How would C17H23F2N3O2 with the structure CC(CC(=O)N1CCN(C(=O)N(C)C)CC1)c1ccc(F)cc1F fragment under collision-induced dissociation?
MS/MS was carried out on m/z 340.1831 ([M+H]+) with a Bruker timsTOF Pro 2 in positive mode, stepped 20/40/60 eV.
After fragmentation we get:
ion 72.0447: 0.13
ion 101.0390: 0.11
ion 113.0714: 0.51
ion 121.0454: 0.14
ion 141.0518: 0.62
ion 158.1292: 1.00
ion 295.1257: 0.07
ion 340.1839: 0.13
CCS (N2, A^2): 173.4
